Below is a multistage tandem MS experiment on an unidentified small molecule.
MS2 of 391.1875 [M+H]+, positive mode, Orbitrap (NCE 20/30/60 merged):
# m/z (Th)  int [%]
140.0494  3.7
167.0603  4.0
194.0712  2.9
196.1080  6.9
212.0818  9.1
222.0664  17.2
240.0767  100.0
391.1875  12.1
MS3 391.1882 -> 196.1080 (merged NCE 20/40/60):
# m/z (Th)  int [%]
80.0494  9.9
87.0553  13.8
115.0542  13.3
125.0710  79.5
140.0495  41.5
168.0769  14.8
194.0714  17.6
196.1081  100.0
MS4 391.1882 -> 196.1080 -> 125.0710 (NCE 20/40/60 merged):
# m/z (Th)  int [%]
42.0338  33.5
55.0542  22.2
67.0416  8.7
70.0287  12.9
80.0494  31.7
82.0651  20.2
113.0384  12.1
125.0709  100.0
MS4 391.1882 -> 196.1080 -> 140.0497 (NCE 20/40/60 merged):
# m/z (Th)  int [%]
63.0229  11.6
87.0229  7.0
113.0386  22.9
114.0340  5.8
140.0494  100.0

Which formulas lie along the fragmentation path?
C21H23N6O2+ -(C12H9N3)-> C9H14N3O2+ -(C3H5NO)-> C6H9N2O+
{"formula": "C21H22N6O2", "smiles": "O=C(c1cnn2c(-c3ccccc3)ccnc12)N1CCC(N2CCNC2=O)CC1"}
